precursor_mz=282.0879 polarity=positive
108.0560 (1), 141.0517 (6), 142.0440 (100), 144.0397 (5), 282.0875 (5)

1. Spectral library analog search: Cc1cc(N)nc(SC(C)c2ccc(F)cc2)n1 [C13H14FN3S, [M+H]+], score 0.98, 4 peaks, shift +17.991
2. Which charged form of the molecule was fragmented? [M+H]+
3. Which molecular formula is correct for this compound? C13H13F2N3S
4. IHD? 8
5. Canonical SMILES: Cc1cc(N)nc(SC(C)c2c(F)cccc2F)n1
6. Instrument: Bruker timsTOF Pro 2
7. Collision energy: 20 eV
8. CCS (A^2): 159.5
